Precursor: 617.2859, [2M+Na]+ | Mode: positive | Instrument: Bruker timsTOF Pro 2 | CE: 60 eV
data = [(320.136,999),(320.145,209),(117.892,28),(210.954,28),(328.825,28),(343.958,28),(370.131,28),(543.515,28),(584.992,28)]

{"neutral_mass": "297.1477", "formula": "C17H19N3O2", "precursor_ion": "C34H38N6NaO4+", "fragments": "320.136 C17H19N3NaO2+"}
